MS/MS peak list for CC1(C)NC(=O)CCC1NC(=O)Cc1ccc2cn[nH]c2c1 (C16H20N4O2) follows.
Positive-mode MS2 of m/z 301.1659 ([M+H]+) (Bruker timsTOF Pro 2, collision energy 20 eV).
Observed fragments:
```
84.0814(2) C5H10N+
125.1079(26) C7H13N2+
126.0919(69) C7H12NO+
127.0758(2)
131.0613(13) C8H7N2+
143.1186(44) C7H15N2O+
159.0561(65) C9H7N2O+
176.0825(7) C9H10N3O+
283.1564(25) C16H19N4O+
284.1400(33) C16H18N3O2+
301.1666(100) C16H21N4O2+
```
